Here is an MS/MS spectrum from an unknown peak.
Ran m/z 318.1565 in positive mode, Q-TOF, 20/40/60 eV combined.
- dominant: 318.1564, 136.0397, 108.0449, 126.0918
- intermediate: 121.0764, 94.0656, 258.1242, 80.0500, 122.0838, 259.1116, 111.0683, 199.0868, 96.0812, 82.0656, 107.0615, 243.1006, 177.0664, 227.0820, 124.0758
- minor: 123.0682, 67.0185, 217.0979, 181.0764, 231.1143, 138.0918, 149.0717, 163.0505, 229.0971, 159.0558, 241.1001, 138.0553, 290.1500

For [M+H]+ the neutral molecule weighs 318.1565 - 1.0073 = 317.1492.
Entry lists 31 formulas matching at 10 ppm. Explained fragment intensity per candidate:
C15H19N5O3 +1.4 ppm, 100%
C12H20FN5O4 -2.2 ppm, 92%
C10H20ClN9O +4.1 ppm, 92%
C9H20N9O2P +4.6 ppm, 95%
C13H18F3N5O +9.1 ppm, 91%
Since C15H19N5O3 explains more fragment intensity than any rival, it was chosen (+1.4 ppm, RDBE 9).
Working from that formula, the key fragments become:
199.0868 C12H11N2O+, loss of C3H9N3O2
136.0397 C7H6NO2+, loss of C8H14N4O
122.0838 C7H10N2+, loss of C8H10N3O3
121.0764 C7H9N2+, loss of C8H11N3O3
108.0449 C6H6NO+, loss of C9H14N4O2
107.0615 C6H7N2+, loss of C9H13N3O3
94.0656 C6H8N+, loss of C9H12N4O3
82.0656 C5H8N+, loss of C10H12N4O3
80.0500 C5H6N+, loss of C10H14N4O3
Fragment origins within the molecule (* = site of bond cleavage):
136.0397 *C(=O)c1cc(C)nc(O)c1
108.0449 *c1cc(C)nc(O)c1
94.0656 *c1cc(*)nc(C)c1
Confirmed: COC1CN(C(=O)c2cc(C)nc(O)c2)CC1c1cn(C)nn1 (C15H19N5O3).
